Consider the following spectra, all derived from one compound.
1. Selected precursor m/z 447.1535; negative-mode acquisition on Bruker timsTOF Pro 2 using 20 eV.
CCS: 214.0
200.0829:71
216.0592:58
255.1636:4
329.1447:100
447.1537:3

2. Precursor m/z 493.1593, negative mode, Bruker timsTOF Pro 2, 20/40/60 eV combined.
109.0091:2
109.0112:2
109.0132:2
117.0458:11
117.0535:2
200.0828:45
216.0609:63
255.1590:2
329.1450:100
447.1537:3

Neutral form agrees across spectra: 448.1608 from 447.1535 as [M-H]-, 448.1611 from 493.1593 as [M+HCOO]-.
Formula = C21H28N4O3S2
Fragments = from the [M+HCOO]- precursor, 329.1450 C17H21N4OS-, 216.0609 C11H10N3S-
Smiles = CC(C)CN(C(=O)CSc1nc(C2CC2)n(-c2ccccc2)n1)C1CCS(=O)(=O)C1
